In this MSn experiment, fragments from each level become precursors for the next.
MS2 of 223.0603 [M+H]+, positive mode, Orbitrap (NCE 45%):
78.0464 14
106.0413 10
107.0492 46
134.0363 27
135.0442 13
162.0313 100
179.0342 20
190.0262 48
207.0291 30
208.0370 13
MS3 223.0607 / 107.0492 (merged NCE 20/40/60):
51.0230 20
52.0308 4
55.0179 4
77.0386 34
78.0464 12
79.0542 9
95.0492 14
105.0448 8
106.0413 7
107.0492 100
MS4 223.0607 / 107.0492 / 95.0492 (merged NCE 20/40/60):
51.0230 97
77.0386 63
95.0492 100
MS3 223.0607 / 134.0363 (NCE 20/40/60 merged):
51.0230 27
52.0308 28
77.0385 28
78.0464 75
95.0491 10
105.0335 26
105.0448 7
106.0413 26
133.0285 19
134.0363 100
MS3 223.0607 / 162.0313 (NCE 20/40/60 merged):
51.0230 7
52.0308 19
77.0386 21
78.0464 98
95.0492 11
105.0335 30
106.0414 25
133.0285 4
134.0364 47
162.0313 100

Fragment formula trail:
C11H11O5+, minus C3H5O3 gives C8H6O2+
C11H11O5+, minus C2H5O2 gives C9H6O3+
{"formula": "C11H10O5", "class": "Coumarins and derivatives / Hydroxycoumarins", "np_class": "Shikimates and Phenylpropanoids; Coumarins; Simple coumarins", "smiles": "COc1cc2ccc(=O)oc2c(O)c1OC", "name": "Fraxidin"}
